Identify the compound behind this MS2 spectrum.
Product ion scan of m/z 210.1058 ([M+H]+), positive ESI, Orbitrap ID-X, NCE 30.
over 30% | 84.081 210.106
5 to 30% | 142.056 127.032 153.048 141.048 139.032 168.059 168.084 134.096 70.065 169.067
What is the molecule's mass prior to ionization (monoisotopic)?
209.0987
Determine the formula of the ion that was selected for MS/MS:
C10H16N3S+
Which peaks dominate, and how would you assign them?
142.056 C6H10N2S+, 127.032 C5H7N2S+, 84.081 C5H10N+
Fragment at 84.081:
C5H10N+
Which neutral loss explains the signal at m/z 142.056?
C4H6N
Molecular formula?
C10H15N3S
Note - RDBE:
5
What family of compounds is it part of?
Azepines
Output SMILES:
N1(CC=C)CCc2nc(N)sc2CC1
Which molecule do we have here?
Talipexole
